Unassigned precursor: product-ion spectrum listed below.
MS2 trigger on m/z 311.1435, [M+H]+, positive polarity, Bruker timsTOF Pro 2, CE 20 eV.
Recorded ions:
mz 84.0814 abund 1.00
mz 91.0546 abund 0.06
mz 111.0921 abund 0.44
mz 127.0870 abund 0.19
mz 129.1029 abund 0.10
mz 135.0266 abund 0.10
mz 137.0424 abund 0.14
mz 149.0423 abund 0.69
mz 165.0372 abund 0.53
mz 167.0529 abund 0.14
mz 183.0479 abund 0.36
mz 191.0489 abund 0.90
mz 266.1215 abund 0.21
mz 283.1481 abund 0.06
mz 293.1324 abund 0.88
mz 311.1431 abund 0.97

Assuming [M+H]+, what neutral mass results? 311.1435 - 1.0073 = 310.1362 Da.
Filtering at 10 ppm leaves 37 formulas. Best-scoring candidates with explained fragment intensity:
C13H16F2N6O +2.8 ppm, 55%
C15H22N2O3S +3.6 ppm, 83%
C10H20F2N6OS -8.1 ppm, 34%
C8H19FN8O2S +8.6 ppm, 46%
C12H18N6O4 -8.8 ppm, 41%
Assigning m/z 137.0424 as C8H9S+ works for C15H22N2O3S; the same peak has no subformula in C13H16F2N6O.
Fragments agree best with C15H22N2O3S, which has 6 rings plus double bonds and a +3.6 ppm error.
Subformula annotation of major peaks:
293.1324 C15H21N2O2S+, loss of water (H2O)
266.1215 C14H20NO2S+, loss of formamide (or NH3 + CO) (CH3NO)
183.0479 C9H11O2S+, loss of C6H12N2O
165.0372 C9H9OS+, loss of C6H14N2O2
127.0870 C6H11N2O+, loss of C9H12O2S
111.0921 C6H11N2+, loss of C9H12O3S
84.0814 C5H10N+, loss of C10H13NO3S
The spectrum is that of N-(2-oxoazepan-3-yl)-2-(propan-2-yl)benzene-1-sulfonamide, C15H22N2O3S, SMILES CC(C)c1ccccc1S(=O)(=O)NC1CCCCNC1=O.
